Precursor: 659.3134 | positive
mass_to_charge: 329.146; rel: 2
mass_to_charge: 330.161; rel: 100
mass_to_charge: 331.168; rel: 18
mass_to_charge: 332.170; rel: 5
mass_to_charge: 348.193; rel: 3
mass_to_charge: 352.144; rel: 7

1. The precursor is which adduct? [2M+H]+
2. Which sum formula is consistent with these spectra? C18H20FN3O2
3. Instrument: Bruker timsTOF Pro 2
4. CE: 20 eV
5. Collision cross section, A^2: 262.1
